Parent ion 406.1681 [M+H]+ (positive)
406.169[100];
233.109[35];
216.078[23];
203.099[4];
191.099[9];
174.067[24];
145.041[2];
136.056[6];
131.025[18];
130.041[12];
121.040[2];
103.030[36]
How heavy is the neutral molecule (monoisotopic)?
405.1601
Identify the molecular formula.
C22H20FN5O2
Best-matching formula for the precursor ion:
C22H21FN5O2+
Peak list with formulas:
233.109 C13H14FN2O+, 216.078 C11H10N3O2+, 203.099 C12H12FN2+, 191.099 C11H12FN2+, 130.041 C7H4N3+
Which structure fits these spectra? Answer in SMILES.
Cc1nn(-c2ccccc2F)c(C)c1C1COCCN1C(=O)c1ccc(C#N)cn1
MS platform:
Bruker timsTOF Pro 2
CE:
20/40/60 eV combined
Collision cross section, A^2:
200.7
